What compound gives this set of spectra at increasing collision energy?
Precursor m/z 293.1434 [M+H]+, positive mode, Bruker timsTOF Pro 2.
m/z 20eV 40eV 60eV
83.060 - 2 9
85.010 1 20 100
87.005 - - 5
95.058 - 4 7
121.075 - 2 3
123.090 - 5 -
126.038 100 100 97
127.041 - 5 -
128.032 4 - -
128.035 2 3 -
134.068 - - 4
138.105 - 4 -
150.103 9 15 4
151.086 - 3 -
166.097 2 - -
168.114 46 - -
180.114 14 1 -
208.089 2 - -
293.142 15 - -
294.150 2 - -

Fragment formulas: 180.114 C9H14N3O+, 168.114 C8H14N3O+, 150.103 C8H12N3+, 126.038 C6H8NS+. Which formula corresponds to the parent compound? C14H20N4OS. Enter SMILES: c1(CNC2CCOC2c2nccn2C)sc(C)nc1C. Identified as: (2S,3S)-N-[(2,4-dimethyl-1,3-thiazol-5-yl)methyl]-2-(1-methyl-1H-imidazol-2-yl)oxolan-3-amine.
